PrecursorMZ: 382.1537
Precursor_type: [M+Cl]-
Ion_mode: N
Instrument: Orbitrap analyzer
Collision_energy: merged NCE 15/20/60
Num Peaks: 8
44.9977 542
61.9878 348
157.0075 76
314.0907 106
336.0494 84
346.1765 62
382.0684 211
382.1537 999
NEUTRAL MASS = 347.1845
FORMULA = C18H25N3O4
SMILES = NC(=O)C1(O)CCN(C(=O)c2ccnc(OC3CCCCC3)c2)CC1
